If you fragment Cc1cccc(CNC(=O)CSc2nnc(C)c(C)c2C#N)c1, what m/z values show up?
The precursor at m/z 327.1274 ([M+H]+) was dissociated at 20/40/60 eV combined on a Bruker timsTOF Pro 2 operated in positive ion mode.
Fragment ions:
(77.039, 44)
(103.053, 39)
(105.071, 148)
(134.073, 217)
(151.033, 66)
(178.044, 703)
(180.059, 45)
(206.038, 999)
(208.033, 59)
(327.128, 158)
Collision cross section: 178.8
